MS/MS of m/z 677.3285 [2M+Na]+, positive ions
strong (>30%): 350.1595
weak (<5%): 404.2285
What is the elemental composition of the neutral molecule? C17H21N5O2
Major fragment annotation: 350.1595 C17H21N5NaO2+
MS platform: Bruker timsTOF Pro 2
Which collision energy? 20/40/60 eV combined
Collision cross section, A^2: 257.9
